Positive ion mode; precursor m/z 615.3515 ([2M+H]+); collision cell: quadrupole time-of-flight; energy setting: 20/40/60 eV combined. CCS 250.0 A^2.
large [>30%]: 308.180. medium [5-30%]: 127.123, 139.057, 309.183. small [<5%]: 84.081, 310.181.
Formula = C16H25N3OS
Smiles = Cc1cc(C(C)NC(=O)N2CCN3CCC2CC3)c(C)s1
